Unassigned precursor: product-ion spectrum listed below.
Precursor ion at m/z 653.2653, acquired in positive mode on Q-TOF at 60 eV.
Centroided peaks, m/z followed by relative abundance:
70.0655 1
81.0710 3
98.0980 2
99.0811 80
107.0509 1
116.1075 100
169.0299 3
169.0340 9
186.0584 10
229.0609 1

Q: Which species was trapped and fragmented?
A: [2M+H]+
Q: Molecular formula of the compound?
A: C15H22N2O4S
Q: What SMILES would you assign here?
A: c1cc(S(C)(=O)=O)ccc1CNC(=O)NC(C)C1CCCO1
